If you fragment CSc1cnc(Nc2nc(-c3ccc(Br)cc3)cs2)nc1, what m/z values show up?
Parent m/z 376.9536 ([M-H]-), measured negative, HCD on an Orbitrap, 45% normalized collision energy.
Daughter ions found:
      m/z      相対強度        帰属
=============================
   57.975       999
  165.023       640
  361.930       526 C13H7BrN4S2-
